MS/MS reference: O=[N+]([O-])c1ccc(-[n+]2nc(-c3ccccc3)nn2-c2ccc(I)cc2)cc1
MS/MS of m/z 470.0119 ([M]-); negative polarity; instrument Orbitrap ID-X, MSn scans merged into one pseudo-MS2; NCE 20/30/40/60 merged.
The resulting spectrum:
mass/charge|Height
338.9619|100
126.9047|92
470.0098|24
136.0274|11
122.0242|6
145.0516|5
